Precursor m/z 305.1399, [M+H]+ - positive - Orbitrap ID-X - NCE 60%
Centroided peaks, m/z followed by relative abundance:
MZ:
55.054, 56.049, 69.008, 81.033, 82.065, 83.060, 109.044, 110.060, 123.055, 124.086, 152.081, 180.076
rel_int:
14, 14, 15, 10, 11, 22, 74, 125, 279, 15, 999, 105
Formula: C15H17FN4O2
Smiles: Cc1nc(N)n(CC(=O)NCc2ccc(F)cc2)c(=O)c1C
